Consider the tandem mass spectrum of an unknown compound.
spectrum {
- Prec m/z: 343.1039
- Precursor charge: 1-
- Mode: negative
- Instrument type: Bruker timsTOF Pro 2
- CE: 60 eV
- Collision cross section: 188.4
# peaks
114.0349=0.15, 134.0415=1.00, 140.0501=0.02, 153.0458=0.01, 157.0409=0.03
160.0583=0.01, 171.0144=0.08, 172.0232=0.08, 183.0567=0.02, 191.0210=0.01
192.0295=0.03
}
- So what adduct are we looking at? [M-H]-
- Formula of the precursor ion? C17H16FN4OS-
- Can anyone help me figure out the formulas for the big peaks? 192.0295 C10H7FNS-; 172.0232 C10H6NS-
- Formula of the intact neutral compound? C17H17FN4OS
- What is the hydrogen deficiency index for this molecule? 11
- In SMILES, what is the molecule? Cn1nccc1CCNC(=O)c1cnc(Cc2ccccc2F)s1
